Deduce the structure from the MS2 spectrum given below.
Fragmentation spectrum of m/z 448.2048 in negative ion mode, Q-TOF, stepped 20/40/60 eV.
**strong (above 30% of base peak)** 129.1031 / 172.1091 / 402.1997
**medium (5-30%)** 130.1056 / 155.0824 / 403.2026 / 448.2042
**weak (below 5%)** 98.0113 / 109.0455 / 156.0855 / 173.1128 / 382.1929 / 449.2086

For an [M+HCOO]- ion, the uncharged species has mass 448.2048 - 44.9982 = 403.2066 Da.
Mass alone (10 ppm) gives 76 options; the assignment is C22H27F2N3O2, error -1.3 ppm, RDBE 10.
Consistent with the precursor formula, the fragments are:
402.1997 C22H26F2N3O2-, loss of formic acid from the adduct (CH2O2)
172.1091 C7H14N3O2-, loss of C16H14F2O2
155.0824 C7H11N2O2-, loss of C16H17F2NO2
129.1031 C6H13N2O-, loss of C17H15F2NO3
98.0113 C3H2N2O2-, loss of C20H26F2NO2
Fragment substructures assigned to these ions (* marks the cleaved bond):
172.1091 *NC(=O)NC(C(N)=O)C(C)(C)C
155.0824 *C(=O)NC(C(N)=O)C(C)(C)C
129.1031 *NC(C(N)=O)C(C)(C)C
98.0113 *C(=O)NC(*)C(N)=O
Output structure CC(C)(C)C(NC(=O)NC(Cc1ccccc1F)Cc1ccccc1F)C(N)=O, formula C22H27F2N3O2.
